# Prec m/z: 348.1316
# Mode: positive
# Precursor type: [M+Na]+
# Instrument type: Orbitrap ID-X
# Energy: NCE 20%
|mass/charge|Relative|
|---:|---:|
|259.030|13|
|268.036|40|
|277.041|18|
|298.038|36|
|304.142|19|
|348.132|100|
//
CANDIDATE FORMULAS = C18H19N3O3 (-0.8 ppm), C10H23N5O5S (+1.2 ppm), C13H28ClN3S2 (+3.3 ppm), C12H25Cl2N5O (-3.8 ppm); 19 CHNOPSFCl formulas within 5 ppm
FORMULA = C18H19N3O3
NEUTRAL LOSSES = CO2 (carbon dioxide) to 304.142
RDBE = 11
SMILES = c1cccc(NC(=O)C2CCCN(c3cccc(C(=O)O)n3)C2)c1
NAME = 6-[3-(phenylcarbamoyl)piperidin-1-yl]pyridine-2-carboxylic acid
